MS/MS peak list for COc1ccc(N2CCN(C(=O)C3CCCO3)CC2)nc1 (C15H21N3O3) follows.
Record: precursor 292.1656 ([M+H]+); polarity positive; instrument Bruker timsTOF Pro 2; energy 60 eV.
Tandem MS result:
big peaks [30-100%] at m/z 108.069	136.064	151.087.
mid-size peaks [5-30%] at m/z 71.050	107.061	108.045	134.084	149.072.
CCS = 162.6
